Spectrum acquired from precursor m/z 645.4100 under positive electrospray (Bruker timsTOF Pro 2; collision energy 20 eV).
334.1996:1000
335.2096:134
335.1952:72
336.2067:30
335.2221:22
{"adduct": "[2M+Na]+", "formula": "C18H25N5", "precursor_ion": "C36H50N10Na+", "fragments": "334.1996 C18H25N5Na+"}
